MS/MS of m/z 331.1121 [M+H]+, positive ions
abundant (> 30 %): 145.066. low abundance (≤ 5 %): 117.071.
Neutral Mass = 330.1038
Formula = C17H18N2O3S
Smiles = CS(=O)(=O)Nc1ccccc1NC(=O)c1cccc2c1CCC2
Instrument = Bruker timsTOF Pro 2
Collision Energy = 20 eV
Ccs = 174.3
